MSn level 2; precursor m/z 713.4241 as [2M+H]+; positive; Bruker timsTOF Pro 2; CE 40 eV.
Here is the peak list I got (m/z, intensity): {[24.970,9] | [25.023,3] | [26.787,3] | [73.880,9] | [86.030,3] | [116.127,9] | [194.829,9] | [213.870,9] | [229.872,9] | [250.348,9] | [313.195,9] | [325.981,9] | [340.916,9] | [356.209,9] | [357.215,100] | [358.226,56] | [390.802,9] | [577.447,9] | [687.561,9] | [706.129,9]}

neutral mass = 356.2100
precursor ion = C42H57N4O6+
fragments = 357.215 C21H29N2O3+
formula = C21H28N2O3
rdbe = 9
groups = carboxylic acid; amide; secondary amine; benzene ring; piperidine
smiles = O=C(O)C1CCC(C(=O)N2CCC3(CCc4ccccc4C3)CC2)CN1
